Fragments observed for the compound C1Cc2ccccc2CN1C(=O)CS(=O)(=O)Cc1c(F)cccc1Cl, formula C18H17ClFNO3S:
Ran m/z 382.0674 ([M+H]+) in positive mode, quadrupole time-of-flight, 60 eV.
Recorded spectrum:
BIG PEAKS | 143.006 [C7H5ClF+]
MID-SIZE PEAKS | 107.030 [C7H4F+], 108.038 [C7H5F+], 117.069 [C9H9+], 132.082
SMALL PEAKS | 115.055, 116.063 [C9H8+], 116.991, 118.067, 142.066
